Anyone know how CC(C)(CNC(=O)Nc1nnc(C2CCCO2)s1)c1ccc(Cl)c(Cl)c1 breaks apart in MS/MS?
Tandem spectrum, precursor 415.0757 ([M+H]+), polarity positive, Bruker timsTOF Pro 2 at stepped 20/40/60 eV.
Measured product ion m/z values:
415.076  33 <C17H21Cl2N4O2S+>, 198.034  4, 172.055  100 <C6H10N3OS+>, 154.044  14, 152.028  5 <C6H6N3S+>, 142.044  2 <C5H8N3S+>, 112.022  2, 102.012  20 <C2H4N3S+>, 71.049  14 <C4H7O+>
Collision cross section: 186.6
